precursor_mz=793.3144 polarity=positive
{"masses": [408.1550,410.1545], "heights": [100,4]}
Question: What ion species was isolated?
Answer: [2M+Na]+
Question: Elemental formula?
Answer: C20H23N3O5
Question: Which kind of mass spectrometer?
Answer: Bruker timsTOF Pro 2
Question: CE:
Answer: 20 eV
Question: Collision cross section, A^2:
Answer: 263.0
